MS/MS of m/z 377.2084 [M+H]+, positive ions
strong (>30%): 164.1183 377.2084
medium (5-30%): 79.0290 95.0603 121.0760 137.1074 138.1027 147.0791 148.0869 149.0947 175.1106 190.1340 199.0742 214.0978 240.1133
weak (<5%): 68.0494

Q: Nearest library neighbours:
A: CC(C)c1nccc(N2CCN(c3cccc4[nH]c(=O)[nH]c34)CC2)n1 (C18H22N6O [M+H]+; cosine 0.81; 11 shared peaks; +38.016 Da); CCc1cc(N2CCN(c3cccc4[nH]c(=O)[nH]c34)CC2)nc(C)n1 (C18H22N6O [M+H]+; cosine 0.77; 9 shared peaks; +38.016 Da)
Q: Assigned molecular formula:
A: C21H24N6O
Q: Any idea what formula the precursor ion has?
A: C21H25N6O+
Q: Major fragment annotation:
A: 199.0742 C11H9N3O+, 190.1340 C11H16N3+, 164.1183 C9H14N3+, 149.0947 C8H11N3+, 138.1027 C7H12N3+
Q: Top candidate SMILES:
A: CC(C)c1nccc(N2CCN(c3cc(=O)[nH]nc3-c3ccccc3)CC2)n1
Q: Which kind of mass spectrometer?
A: Orbitrap ID-X
Q: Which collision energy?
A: stepped or merged NCE 20/45/60
